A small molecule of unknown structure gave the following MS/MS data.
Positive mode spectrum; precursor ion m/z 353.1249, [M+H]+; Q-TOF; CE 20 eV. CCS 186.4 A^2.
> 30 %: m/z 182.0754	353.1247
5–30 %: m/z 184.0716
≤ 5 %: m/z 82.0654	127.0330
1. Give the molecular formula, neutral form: C16H18F2N4OS
2. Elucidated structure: O=C(CCN1CCN(c2nccs2)CC1)Nc1ccc(F)c(F)c1
3. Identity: N-(3,4-difluorophenyl)-3-[4-(1,3-thiazol-2-yl)piperazin-1-yl]propanamide
